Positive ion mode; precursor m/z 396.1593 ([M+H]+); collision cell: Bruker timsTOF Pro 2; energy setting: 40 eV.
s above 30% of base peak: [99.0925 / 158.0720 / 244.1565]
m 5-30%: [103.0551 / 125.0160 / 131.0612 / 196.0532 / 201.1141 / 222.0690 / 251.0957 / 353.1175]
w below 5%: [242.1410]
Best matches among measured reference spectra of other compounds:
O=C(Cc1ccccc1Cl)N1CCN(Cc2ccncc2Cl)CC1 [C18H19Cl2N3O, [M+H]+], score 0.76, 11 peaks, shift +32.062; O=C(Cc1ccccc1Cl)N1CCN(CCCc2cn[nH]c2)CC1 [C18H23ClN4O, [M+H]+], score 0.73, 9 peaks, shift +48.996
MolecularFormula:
C21H22ClN5O
Which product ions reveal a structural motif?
125.0160 = chlorobenzyl
Write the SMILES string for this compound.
O=C(Cc1ccc(Cl)cc1)N1CCN(Cc2ncn(-c3ccccc3)n2)CC1
